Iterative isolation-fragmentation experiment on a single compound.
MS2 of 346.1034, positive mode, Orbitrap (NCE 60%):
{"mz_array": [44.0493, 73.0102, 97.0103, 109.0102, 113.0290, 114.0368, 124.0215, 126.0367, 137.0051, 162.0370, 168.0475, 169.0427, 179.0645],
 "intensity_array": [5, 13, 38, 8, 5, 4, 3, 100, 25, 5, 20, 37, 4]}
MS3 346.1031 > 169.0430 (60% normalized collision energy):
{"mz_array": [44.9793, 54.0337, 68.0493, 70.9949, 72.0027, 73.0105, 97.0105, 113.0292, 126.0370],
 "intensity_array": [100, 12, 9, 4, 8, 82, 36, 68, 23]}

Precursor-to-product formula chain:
C17H20N3OS2+ -(C10H11NS)-> C7H9N2OS+
Adduct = [M+H]+
Formula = C17H19N3OS2
Smiles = Cc1csc(CCNC(=O)CC(c2ccsc2)n2cccc2)n1
Name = EiM08-39271
